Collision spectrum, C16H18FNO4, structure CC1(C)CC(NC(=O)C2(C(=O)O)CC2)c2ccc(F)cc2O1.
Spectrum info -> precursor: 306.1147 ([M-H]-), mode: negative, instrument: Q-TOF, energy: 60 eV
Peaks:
STRONG [over 30%]: 111.026 [C6H4FO-] / 136.021 [C7H3FNO-] / 161.041 [C10H6FO-]
MEDIUM [5 to 30%]: 84.046 [C4H6NO-] / 91.020 / 116.014 [C7H2NO-] / 138.036 [C7H5FNO-] / 175.056 / 176.052 [C10H7FNO-] / 177.072 [C11H10FO-]
WEAK [up to 5%]: 85.030 [C4H5O2-] / 110.018 [C6H3FO-]
CCS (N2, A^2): 176.7
